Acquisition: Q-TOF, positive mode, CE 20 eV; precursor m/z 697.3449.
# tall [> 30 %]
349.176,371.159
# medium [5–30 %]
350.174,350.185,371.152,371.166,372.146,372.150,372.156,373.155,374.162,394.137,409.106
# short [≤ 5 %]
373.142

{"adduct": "[2M+H]+", "formula": "C18H24N2O5", "precursor_ion": "C36H49N4O10+"}
